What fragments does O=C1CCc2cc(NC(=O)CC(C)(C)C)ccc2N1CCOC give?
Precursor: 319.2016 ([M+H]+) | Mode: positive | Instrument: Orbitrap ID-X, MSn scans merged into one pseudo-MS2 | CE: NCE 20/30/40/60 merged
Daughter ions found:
319.2018 = 19 C18H27N2O3+, 287.1757 = 100 C17H23N2O2+, 189.1021 = 23 C11H13N2O+, 161.1071 = 8 C10H13N2+, 147.0914 = 8 C9H11N2+, 132.0680 = 3 C8H8N2+, 57.0697 = 15 C4H9+
